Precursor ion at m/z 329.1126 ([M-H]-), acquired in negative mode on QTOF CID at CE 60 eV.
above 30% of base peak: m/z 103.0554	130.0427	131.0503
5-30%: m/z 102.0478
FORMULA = C15H17F3N2O3
SMILES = COC1(C(F)(F)F)CN(C(=O)NC2CCc3c(O)cccc32)C1
